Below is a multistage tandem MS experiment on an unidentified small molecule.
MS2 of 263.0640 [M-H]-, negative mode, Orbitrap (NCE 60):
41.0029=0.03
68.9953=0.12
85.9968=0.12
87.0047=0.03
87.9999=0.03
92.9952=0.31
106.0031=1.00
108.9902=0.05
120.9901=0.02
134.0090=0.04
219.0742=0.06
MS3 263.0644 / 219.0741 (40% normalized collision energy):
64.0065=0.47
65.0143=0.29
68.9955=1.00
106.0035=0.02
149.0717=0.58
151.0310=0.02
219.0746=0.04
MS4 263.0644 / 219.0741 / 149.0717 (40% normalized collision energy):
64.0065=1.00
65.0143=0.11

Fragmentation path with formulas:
C10H10F3N2O3-, minus CO2 gives C9H10F3N2O-, minus CHF3 gives C8H9N2O-
Based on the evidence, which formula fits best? C10H11F3N2O3. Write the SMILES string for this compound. O=C(O)c1cnn(C2CCCOC2)c1C(F)(F)F.
